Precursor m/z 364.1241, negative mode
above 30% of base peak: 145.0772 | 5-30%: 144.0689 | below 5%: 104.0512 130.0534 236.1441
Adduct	[M-H]-
Formula	C19H19N5OS
Rdbe	13
Smiles	Cc1cc(C)cc(-n2nnnc2SC2CCN(c3ccccc3)C2=O)c1
Name	3-{[1-(3,5-dimethylphenyl)-1H-1,2,3,4-tetrazol-5-yl]sulfanyl}-1-phenylpyrrolidin-2-one
Instrument	Bruker timsTOF Pro 2
Collision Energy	60 eV
Ccs	178.9
